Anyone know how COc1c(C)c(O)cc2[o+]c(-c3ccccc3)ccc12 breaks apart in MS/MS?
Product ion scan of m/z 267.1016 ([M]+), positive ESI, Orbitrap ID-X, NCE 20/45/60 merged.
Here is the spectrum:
STRONG (>30%):
267.1018 [C17H15O3+], 252.0784 [C16H12O3+]
MEDIUM (5-30%):
223.0757 [C15H11O2+], 224.0835 [C15H12O2+], 251.0706 [C16H11O3+], 197.0599, 207.0808 [C15H11O+], 181.0651, 195.0806 [C14H11O+]
WEAK (<5%):
167.0857, 105.0334
